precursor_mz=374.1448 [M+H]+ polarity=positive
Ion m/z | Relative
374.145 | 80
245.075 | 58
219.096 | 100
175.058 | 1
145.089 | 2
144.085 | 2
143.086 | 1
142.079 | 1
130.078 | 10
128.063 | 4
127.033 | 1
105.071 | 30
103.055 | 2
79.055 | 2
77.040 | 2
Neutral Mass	373.1373
Formula	C18H20FN5OS
Fragments	245.075 C13H13N2OS+; 130.078 C5H9FN3+; 128.063 C5H7FN3+
Smiles	Cc1cccc(Cc2sc(NC(=O)Nc3cnn(CCF)c3)nc2C)c1
Instrument	Bruker timsTOF Pro 2
Collision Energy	20/40/60 eV combined
Ccs	193.3
